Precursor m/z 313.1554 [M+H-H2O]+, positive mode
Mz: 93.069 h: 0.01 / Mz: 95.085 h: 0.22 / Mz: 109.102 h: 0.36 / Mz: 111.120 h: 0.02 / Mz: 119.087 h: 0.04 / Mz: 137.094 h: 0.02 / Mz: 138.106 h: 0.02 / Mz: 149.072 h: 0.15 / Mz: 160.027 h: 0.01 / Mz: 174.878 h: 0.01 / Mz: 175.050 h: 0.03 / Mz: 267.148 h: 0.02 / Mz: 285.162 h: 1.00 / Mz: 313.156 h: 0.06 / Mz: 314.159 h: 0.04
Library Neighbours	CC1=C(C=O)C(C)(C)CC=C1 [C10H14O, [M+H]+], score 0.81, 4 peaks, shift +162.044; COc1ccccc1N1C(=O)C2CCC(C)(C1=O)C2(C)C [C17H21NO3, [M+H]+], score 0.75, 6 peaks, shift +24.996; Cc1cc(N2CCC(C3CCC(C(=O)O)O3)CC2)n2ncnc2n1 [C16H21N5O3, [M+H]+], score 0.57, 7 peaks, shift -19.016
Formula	C18H22N2O4
Fragments	285.162 C17H21N2O2+, 149.072 C8H9N2O+, 119.087 C9H11+, 109.102 C8H13+, 95.085 C7H11+
Neutral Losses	CO (carbon monoxide) to 285.162
Smiles	COc1ccc(C#N)cc1NC(=O)CC1(C(=O)O)CCCCCC1
Instrument	Bruker timsTOF Pro 2
Collision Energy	20 eV
Ccs	184.6
